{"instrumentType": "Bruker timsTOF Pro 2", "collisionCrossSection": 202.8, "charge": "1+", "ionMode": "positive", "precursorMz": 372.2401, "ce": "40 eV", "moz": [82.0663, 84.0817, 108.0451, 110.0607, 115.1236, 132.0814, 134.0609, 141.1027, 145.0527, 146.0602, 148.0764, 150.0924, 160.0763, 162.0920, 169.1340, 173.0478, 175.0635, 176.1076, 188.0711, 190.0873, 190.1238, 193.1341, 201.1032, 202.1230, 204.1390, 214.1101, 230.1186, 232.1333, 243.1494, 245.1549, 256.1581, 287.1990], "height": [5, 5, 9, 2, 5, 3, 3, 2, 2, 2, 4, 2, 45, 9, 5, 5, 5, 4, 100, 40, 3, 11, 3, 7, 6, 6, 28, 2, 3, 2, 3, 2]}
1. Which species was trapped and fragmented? [M+H]+
2. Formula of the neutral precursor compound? C20H29N5O2
3. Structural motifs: amide; secondary amine; benzene ring; pyrrolidine
4. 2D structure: C(C)(C)Oc1ccc(-n2nnc(C(=O)N3CCC(CNC)C3)c2CC)cc1
